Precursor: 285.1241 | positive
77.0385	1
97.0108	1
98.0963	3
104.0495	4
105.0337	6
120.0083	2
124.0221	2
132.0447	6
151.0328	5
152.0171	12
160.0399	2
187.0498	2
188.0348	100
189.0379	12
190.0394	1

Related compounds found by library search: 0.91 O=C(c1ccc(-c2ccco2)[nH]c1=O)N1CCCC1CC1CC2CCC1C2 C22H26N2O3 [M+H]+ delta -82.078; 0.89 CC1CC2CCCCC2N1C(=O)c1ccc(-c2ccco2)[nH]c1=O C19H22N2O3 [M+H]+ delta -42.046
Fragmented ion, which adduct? [M+H]+
Formulas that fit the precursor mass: C16H16N2O3 (+2.6 ppm), C7H21N6O2PS (-5.7 ppm), C12H22ClFO4 (-7.9 ppm); 31 CHNOPSFCl formulas within 10 ppm
Give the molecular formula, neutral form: C16H16N2O3
Assign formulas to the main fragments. 188.0348 C10H6NO3+; 132.0447 C8H6NO+; 105.0337 C7H5O+; 104.0495 C7H6N+
Groups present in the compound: amide, pyridine, piperidine, pyrrolidine, furan
Q: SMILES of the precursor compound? O=C(c1ccc(-c2ccco2)[nH]c1=O)N1CC2CCC1C2
Compound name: 3-{2-azabicyclo[2.2.1]heptane-2-carbonyl}-6-(furan-2-yl)-1,2-dihydropyridin-2-one
Instrument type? Bruker timsTOF Pro 2
Which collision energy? 40 eV
CCS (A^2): 163.4
